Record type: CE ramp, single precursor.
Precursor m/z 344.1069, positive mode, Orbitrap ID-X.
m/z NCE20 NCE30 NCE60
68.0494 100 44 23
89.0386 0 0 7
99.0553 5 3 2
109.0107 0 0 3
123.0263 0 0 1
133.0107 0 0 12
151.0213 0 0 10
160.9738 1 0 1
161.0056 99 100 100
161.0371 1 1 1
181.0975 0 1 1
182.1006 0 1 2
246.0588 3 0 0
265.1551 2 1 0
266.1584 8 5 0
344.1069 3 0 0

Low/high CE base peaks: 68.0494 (C4H6N+) / 161.0056 (C9H5OS+).
- Name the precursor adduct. [M+H]+
- Formula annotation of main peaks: 161.0056 C9H5OS+, 133.0107 C8H5S+, 68.0494 C4H6N+
- From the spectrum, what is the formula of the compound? C17H17N3O3S
- 2D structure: CCc1nnc(C2CC(O)CN2C(=O)c2csc3ccccc23)o1
